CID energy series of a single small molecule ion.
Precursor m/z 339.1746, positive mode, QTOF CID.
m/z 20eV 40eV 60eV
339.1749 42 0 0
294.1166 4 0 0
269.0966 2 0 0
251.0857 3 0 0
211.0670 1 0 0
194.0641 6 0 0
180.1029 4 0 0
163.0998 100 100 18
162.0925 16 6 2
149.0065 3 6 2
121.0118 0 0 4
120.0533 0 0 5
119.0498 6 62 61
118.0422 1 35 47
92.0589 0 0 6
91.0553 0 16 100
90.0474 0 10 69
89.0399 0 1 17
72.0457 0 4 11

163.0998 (C10H13NO+) rules the low-energy spectrum, and 91.0553 (C7H7+) rules the high-energy one.
{"adduct": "[M+H]+", "fragments": "163.0998 C10H13NO+, 162.0925 C10H12NO+, 119.0498 C8H7O+, 118.0422 C8H6O+, 91.0553 C7H7+, 90.0474 C7H6+, 89.0399 C7H5+, 72.0457 C3H6NO+", "formula": "C17H26N2O3S", "smiles": "CCC(CC)NC(=O)CS(=O)Cc1cccc(C(=O)N(C)C)c1"}
